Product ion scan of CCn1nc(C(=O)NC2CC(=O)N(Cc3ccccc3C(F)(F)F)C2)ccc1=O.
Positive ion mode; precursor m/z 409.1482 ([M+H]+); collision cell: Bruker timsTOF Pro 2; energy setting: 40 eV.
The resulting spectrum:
>30%: m/z 136.0564 159.0424 [C8H6F3+] 194.0783 222.0733
5-30%: m/z 87.0251 151.0510 202.0672 242.0797 [C12H11F3NO+]
<5%: m/z 109.0455 174.0720 182.0609
Ion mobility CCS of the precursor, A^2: 195.6
